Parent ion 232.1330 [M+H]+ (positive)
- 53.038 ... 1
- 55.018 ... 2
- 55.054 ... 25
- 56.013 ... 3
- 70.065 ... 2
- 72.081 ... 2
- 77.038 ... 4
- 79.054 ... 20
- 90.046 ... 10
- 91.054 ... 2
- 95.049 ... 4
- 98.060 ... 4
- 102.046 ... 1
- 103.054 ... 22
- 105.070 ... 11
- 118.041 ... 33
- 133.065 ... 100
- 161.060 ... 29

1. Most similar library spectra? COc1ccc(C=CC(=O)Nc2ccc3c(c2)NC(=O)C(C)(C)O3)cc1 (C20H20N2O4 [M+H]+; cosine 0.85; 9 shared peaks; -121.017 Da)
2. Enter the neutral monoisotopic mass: 231.1259
3. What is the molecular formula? C14H17NO2
4. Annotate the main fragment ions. 161.060 C10H9O2+; 133.065 C9H9O+; 118.041 C8H6O+; 105.070 C8H9+; 103.054 C8H7+; 90.046 C7H6+; 79.054 C6H7+; 55.054 C4H7+
5. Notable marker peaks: 77.038 = phenyl
6. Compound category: Phenylpropanoids and polyketides / Cinnamic acids and derivatives
7. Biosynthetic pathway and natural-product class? Alkaloids / Lysine alkaloids
8. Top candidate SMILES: COc1ccc(C=CC(=O)N2CCCC2)cc1
9. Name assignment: Piperlotine A
10. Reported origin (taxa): Piper sarmentosum, Piper lolot
11. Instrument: Orbitrap ID-X
12. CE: NCE 60%
